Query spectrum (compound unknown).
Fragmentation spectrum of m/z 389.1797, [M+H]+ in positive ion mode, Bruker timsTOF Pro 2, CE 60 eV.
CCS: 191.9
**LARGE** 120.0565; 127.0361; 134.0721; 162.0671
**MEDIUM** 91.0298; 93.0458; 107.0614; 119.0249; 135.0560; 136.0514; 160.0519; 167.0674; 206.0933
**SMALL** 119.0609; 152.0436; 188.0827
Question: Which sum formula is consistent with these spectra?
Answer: C20H22F2N4O2
Question: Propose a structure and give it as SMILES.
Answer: C1(Cc2ccc(F)cc2F)CN(C(=O)Nc2cccnc2N2CCOCC2)C1
